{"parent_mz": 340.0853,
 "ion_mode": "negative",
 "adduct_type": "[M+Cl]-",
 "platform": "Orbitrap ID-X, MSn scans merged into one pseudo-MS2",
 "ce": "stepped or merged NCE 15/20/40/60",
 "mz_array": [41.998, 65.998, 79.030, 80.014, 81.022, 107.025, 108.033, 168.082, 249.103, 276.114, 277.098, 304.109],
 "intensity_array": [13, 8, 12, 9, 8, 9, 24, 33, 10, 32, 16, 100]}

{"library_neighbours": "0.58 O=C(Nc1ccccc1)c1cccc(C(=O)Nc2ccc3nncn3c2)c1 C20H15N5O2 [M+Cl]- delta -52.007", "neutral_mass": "305.1164", "formula": "C18H15N3O2", "precursor_ion": "C18H15ClN3O2-", "fragments": "304.109 C18H14N3O2-; 276.114 C17H14N3O-; 168.082 C12H10N-", "neutral_losses": "ClH (hydrogen chloride) to 304.109", "smiles": "N(=Cc1ccoc1)NC(=O)c1cc(C2CC2)nc2ccccc12"}
